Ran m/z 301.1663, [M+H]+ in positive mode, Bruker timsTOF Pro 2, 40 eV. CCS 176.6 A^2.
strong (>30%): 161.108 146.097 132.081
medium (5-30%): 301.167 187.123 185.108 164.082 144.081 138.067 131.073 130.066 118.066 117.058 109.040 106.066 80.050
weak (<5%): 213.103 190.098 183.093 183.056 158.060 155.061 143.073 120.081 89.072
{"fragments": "161.108 C10H13N2+, 146.097 C10H12N+, 144.081 C10H10N+, 132.081 C9H10N+, 131.073 C9H9N+, 118.066 C8H8N+, 117.058 C8H7N+, 106.066 C7H8N+", "formula": "C16H20N4O2", "groups": "phenol, methoxy, aniline nitrogen, pyridine, piperidine, pyrimidine", "smiles": "c1ccnc(C2CCN(c3cc(O)nc(COC)n3)CC2)c1"}
